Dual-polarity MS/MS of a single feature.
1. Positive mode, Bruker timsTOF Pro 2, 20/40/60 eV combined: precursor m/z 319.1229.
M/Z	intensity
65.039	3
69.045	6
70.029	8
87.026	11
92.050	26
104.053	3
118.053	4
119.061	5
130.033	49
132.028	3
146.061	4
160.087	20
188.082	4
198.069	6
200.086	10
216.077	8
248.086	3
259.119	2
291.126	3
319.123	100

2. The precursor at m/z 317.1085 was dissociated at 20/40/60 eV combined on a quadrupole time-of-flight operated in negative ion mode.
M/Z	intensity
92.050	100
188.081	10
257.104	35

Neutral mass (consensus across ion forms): 318.1156 from 319.1229 as [M+H]+; 318.1158 from 317.1085 as [M-H]-
1. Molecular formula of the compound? C15H18N4O2S
2. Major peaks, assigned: from the [M+H]+ precursor, 200.086 C8H14N3OS+; 160.087 C9H10N3+; 130.033 C5H8NOS+; 92.050 C6H6N+; 87.026 C4H7S+
3. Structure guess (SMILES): CC1NC(C(=O)N2CCSCC2)=NN(c2ccccc2)C1=O
